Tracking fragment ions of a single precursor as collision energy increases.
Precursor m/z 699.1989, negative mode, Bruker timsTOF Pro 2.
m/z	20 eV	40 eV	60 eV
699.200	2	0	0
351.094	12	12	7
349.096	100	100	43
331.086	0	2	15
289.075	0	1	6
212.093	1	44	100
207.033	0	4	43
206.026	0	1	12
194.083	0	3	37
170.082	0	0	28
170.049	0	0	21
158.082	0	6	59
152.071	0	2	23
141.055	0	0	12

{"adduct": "[2M-H]-", "fragments": "349.096 C17H18ClN2O4-, 331.086 C17H16ClN2O3-, 207.033 C10H8ClN2O-, 194.083 C10H12NO3-, 170.082 C8H12NO3-, 158.082 C7H12NO3-, 152.071 C8H10NO2-, 141.055 C7H9O3-", "formula": "C17H19ClN2O4", "smiles": "O=C(O)CC1(NCc2cc(-c3ccc(Cl)cc3)no2)CCOCC1"}
